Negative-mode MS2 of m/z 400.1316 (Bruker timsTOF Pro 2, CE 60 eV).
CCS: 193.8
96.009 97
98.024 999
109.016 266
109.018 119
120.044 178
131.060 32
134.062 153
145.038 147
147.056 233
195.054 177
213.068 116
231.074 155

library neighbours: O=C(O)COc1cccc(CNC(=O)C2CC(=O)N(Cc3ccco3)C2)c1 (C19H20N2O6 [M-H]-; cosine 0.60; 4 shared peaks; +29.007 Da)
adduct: [M+HCOO]-
formula: C19H18FN3O3
rdbe: 12
smiles: NC(=O)c1cccc(CNC(=O)C2CC(=O)N(c3ccccc3F)C2)c1
name: N-[(3-carbamoylphenyl)methyl]-1-(2-fluorophenyl)-5-oxopyrrolidine-3-carboxamide
